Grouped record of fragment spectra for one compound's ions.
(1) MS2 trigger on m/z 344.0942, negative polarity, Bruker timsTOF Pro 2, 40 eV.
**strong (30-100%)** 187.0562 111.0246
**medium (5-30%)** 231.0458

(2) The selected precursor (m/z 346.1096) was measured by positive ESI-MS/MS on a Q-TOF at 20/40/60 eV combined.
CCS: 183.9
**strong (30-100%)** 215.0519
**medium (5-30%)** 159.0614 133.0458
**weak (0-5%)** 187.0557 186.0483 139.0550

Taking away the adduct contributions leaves 345.1015 from 344.0942 as [M-H]-, 345.1023 from 346.1096 as [M+H]+.
Formula: C18H16FNO5
Fragments: from the [M+H]+ precursor, 215.0519 C13H8FO2+, 159.0614 C11H8F+
Smiles: O=C(O)C1COCCN1C(=O)c1ccc(Oc2cccc(F)c2)cc1
Name: 4-[4-(3-fluorophenoxy)benzoyl]morpholine-3-carboxylic acid
